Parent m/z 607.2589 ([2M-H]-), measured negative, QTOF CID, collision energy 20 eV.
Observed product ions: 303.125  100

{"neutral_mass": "304.1336", "formula": "C15H17FN4O2"}
